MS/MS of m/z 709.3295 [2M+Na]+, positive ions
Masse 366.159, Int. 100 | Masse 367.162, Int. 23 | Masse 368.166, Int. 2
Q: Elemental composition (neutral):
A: C19H22FN3O2
Q: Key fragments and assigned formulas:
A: 366.159 C19H22FN3NaO2+
Q: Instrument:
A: Bruker timsTOF Pro 2
Q: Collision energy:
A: stepped 20/40/60 eV
Q: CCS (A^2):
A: 252.8
